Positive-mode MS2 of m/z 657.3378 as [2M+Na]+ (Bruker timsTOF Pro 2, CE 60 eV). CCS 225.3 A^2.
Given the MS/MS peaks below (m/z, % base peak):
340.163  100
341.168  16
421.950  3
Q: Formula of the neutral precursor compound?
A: C17H23N3O3
